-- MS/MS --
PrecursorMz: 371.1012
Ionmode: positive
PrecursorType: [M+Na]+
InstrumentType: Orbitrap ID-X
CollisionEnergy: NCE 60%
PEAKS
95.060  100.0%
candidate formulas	C15H19F3N2O2S (+0.1 ppm), C13H22ClN4O3P (+0.5 ppm), C23H15F3 (-1.7 ppm), C10H17FN8O3S (-2.5 ppm), C12H20F4N2O3S (-3.2 ppm); 46 CHNOPSFCl formulas within 5 ppm
formula	C15H19F3N2O2S
rdbe	6
groups	amide, benzene ring, trifluoromethyl
smiles	O=C(CN=S(=O)(c1ccccc1)C(F)(F)F)N1CCCCCC1
